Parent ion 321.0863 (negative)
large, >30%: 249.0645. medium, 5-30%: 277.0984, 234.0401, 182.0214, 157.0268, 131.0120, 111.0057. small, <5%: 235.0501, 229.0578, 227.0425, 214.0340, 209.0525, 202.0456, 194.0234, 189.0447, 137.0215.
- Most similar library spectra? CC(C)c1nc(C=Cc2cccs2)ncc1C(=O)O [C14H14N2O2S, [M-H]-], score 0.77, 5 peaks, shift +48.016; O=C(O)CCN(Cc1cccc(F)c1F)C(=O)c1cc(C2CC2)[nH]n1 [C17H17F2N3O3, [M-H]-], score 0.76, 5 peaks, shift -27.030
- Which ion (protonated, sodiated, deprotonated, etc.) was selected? [M-H]-
- Formula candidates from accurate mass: C16H13F3N2O2 (+2.1 ppm), C9H16FN6O4P (-5.9 ppm), C8H21Cl2FN6S (+8.2 ppm), C12H20Cl2N4O2 (-8.6 ppm), C14H12F6N2 (+9.7 ppm); 73 CHNOPSFCl formulas within 10 ppm
- Proposed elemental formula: C16H13F3N2O2
- Count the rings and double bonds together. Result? 10
- Candidate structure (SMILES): CC(C)c1nc(C=Cc2cc(F)c(F)c(F)c2)ncc1C(=O)O
- Instrument: Bruker timsTOF Pro 2
- Which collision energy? 40 eV
- CCS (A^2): 180.1
